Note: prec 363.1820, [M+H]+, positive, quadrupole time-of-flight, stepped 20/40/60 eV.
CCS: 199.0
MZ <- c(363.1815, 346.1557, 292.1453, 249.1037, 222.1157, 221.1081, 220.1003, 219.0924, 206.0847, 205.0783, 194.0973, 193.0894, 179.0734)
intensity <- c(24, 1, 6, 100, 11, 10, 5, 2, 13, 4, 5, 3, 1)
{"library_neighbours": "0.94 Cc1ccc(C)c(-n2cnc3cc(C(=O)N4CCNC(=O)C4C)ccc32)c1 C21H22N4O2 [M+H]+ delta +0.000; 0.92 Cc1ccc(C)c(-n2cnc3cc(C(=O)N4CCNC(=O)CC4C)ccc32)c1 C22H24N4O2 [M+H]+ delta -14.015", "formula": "C21H22N4O2", "smiles": "Cc1ccc(C)c(-n2cnc3cc(C(=O)NC4CC(C(N)=O)C4)ccc32)c1"}
